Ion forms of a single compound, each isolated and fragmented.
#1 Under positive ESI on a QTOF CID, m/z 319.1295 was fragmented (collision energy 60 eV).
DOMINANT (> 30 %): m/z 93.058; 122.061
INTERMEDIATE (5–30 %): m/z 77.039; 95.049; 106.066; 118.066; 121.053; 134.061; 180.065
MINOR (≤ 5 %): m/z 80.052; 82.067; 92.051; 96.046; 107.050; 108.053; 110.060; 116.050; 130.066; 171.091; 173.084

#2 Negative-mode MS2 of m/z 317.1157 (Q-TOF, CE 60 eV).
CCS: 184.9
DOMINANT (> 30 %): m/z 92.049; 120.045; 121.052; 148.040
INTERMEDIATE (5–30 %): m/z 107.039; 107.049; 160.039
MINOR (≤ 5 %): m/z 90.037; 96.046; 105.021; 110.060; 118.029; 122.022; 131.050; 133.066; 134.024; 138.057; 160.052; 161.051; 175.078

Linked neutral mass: 318.1222 from 319.1295 as [M+H]+, 318.1230 from 317.1157 as [M-H]-
FORMULA	C16H18N2O5
FRAGMENTS	from the [M+H]+ precursor, 180.065 C9H10NO3+, 122.061 C7H8NO+, 121.053 C7H7NO+, 93.058 C6H7N+, 77.039 C6H5+
SMILES	c1(C)onc(C)c1CC(=O)Nc1ccc(OCC(=O)O)cc1C
